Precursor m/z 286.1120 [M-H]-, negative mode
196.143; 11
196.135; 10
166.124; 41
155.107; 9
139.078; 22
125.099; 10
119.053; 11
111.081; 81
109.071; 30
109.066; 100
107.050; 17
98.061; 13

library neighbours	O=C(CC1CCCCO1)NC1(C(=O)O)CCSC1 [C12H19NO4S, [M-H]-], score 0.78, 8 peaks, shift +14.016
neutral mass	287.1191
candidate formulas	C13H21NO4S (+0.5 ppm), C12H19FN3O2P (-2.1 ppm), C14H14FN5O (+3.6 ppm), C10H19F2NO6 (+4.3 ppm), C10H23Cl2N3O2 (+8.9 ppm); 29 CHNOPSFCl formulas within 10 ppm
formula	C13H21NO4S
fragments	166.124 C10H16NO-, 139.078 C8H11O2-, 111.081 C7H11O-, 109.066 C7H9O-, 107.050 C7H7O-
smiles	O=C(CCC1CCCCO1)NC1(C(=O)O)CCSC1
name	3-[3-(oxan-2-yl)propanamido]thiolane-3-carboxylic acid
instrument	Bruker timsTOF Pro 2
collision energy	60 eV
ccs	171.4
